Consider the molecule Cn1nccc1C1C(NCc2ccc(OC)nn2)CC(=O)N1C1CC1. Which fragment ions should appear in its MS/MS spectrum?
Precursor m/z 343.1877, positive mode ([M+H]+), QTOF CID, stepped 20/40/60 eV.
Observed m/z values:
140.082/1.00
204.113/0.85
176.119/0.59
123.056/0.32
121.077/0.26
95.049/0.11
147.080/0.11
95.061/0.11
119.061/0.10
148.087/0.09
94.065/0.08
146.072/0.08
80.026/0.05
161.095/0.04
77.039/0.03
80.050/0.03
81.046/0.03
105.045/0.03
122.061/0.03
118.066/0.03
CCS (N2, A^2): 178.3
